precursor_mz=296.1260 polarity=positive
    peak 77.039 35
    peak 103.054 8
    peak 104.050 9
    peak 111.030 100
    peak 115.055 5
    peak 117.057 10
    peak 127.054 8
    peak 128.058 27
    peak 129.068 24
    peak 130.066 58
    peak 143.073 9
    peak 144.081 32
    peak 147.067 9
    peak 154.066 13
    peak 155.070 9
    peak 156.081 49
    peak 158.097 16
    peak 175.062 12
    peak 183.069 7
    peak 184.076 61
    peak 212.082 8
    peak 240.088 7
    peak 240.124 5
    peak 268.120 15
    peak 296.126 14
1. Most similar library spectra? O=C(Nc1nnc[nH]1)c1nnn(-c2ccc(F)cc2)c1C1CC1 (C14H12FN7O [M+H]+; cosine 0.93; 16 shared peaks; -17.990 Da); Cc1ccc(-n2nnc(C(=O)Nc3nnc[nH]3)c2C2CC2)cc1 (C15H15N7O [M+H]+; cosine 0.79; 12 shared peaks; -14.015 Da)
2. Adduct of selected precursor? [M+H]+
3. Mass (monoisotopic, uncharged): 295.1182
4. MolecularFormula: C14H13N7O
5. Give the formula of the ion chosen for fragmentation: C14H14N7O+
6. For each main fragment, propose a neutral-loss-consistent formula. 212.082 C12H10N3O+, 183.069 C10H7N4+, 111.030 C3H3N4O+, 77.039 C6H5+
7. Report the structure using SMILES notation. O=C(Nc1nnc[nH]1)c1nnn(-c2ccccc2)c1C1CC1
8. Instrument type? Bruker timsTOF Pro 2
9. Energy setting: stepped 20/40/60 eV
10. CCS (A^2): 171.0
